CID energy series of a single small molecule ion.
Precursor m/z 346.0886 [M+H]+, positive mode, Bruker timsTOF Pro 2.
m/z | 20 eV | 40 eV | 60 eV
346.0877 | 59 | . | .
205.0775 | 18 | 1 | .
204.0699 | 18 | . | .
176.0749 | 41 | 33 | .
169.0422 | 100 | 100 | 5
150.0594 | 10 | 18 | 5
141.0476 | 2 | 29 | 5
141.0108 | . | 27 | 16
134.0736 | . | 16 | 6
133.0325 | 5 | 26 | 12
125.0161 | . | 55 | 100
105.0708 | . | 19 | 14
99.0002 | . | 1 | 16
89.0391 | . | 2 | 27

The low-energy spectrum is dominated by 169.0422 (C9H10ClO+), the high-energy spectrum by 125.0161 (C7H6Cl+).
{"formula": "C15H20ClNO4S", "name": "2-(4-chloro-2-methylphenoxy)-N-(1,1-dioxo-1lambda6-thian-4-yl)propanamide", "smiles": "Cc1cc(Cl)ccc1OC(C)C(=O)NC1CCS(=O)(=O)CC1"}
